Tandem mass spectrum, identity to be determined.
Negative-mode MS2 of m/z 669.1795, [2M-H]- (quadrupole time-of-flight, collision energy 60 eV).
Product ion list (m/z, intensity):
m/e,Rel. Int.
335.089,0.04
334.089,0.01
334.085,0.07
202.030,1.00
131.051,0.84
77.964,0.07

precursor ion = C30H33N6O8S2-
fragments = 131.051 C9H7O-; 77.964 NO2S-
formula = C15H17N3O4S
rdbe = 9
smiles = n12ncc(S(=O)(=O)NC3CCc4c(O)cccc43)c1OCCC2
